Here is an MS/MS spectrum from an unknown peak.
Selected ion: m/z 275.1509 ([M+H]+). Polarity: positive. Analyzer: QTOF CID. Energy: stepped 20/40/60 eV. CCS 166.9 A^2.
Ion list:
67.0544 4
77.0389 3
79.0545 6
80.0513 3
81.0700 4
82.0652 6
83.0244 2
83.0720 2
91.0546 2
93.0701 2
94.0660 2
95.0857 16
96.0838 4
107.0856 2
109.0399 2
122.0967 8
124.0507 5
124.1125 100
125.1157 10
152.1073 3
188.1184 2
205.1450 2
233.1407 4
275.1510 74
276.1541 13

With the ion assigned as [M+H]+, the free molecule has mass 275.1509 - 1.0073 = 274.1436.
Of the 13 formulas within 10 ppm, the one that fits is C14H18N4O2 (+2.4 ppm, RDBE 8).
Assigned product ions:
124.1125 C8H14N+, loss of C6H5N3O2
124.0507 C5H6N3O+, loss of C9H13NO
122.0967 C8H12N+, loss of C6H7N3O2
95.0857 C7H11+, loss of C7H8N4O2
82.0652 C5H8N+, loss of C9H11N3O2
79.0545 C6H7+, loss of C8H12N4O2
67.0544 C5H7+, loss of C9H12N4O2
Interpreted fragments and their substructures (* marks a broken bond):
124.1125 *C12CCCCC1NCC2
122.0967 *C12CCCCC1NCC2
Identified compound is rac-(3aR,7aS)-3a-[3-(2-methyl-1,3-oxazol-4-yl)-1,2,4-oxadiazol-5-yl]-octahydro-1H-indole; C14H18N4O2; Cc1nc(-c2noc(C34CCCCC3NCC4)n2)co1
Chiral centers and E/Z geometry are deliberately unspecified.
